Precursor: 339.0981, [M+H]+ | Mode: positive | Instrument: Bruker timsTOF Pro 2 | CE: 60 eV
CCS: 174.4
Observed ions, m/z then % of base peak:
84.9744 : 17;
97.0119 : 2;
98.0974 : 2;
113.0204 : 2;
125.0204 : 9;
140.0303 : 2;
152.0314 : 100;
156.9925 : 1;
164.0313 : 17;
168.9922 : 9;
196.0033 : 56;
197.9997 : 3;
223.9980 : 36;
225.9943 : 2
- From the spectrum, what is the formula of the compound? C16H16F2N2O2S
- Output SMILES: CC1CN(C(=O)c2csc(-c3c(F)cccc3F)n2)CC(C)O1
